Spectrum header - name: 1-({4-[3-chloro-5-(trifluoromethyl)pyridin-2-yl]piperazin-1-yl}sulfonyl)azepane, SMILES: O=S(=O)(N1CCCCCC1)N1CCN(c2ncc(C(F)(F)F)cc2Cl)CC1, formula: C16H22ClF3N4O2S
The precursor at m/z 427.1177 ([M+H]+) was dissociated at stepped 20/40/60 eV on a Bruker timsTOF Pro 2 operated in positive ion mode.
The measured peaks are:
below 5%:
223.025 235.025 236.022
5-30%:
98.097 [C6H12N+] 162.060 [C6H12NO2S+] 197.010 209.010 221.010 237.040 [C9H9ClF3N2+]
above 30% of base peak:
264.052 [C10H10ClF3N3+] 328.014 [C10H10ClF3N3O2S+] 427.119 [C16H23ClF3N4O2S+]
